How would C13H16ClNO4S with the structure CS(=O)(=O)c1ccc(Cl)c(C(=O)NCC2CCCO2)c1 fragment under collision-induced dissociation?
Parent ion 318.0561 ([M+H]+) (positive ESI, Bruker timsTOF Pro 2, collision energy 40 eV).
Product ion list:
m/z 233.9998 intensité 9
m/z 216.9730 intensité 100
m/z 188.9775 intensité 6
m/z 137.9872 intensité 9
m/z 85.0647 intensité 6
